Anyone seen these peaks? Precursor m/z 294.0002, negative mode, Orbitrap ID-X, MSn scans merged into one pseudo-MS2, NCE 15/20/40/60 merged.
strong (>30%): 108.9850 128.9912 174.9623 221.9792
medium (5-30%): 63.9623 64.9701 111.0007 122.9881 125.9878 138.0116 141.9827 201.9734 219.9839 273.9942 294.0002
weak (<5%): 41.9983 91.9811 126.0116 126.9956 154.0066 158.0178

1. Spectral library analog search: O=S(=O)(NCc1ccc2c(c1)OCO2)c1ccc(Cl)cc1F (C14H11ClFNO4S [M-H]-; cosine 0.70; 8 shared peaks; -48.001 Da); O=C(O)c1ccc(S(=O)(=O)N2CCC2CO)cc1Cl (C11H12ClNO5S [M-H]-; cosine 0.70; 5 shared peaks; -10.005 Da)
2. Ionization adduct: [M-H]-
3. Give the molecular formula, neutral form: C10H11ClFNO4S
4. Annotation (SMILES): c1(Cl)ccc(S(=O)(=O)N(C)CCC(=O)O)c(F)c1
